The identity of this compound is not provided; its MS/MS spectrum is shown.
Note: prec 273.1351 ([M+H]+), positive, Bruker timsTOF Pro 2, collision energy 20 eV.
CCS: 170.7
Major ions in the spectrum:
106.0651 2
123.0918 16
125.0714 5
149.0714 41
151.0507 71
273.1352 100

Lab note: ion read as [M+H]+, so M = 273.1351 - 1.0073 = 272.1278 Da.
At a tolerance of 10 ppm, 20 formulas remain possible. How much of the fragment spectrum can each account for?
C6H18ClFN8O +0.8 ppm, 96%
C14H16N4O2 +1.8 ppm, 100%
C11H17FN4O3 -2.4 ppm, 100%
C12H21N2O3P -4.2 ppm, 100%
C13H21ClN2O2 -4.9 ppm, 17%
Parsimony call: C14H16N4O2 (+1.8 ppm, RDBE 9) beats C11H17FN4O3, which covers the fragments equally but needs more heteroatom kinds.
Reading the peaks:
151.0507 C7H7N2O2+, loss of C7H10N2
149.0714 C8H9N2O+, loss of C6H8N2O
125.0714 C6H9N2O+, loss of C8H8N2O
123.0918 C7H11N2+, loss of C7H6N2O2
Annotated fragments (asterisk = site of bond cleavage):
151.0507 *C(=O)Nc1ccc(OC)nc1
149.0714 *C(=O)NCc1ccc(C)nc1
125.0714 *Nc1ccc(OC)nc1
123.0918 *NCc1ccc(C)nc1
Final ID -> COc1ccc(NC(=O)NCc2ccc(C)nc2)cn1 | C14H16N4O2
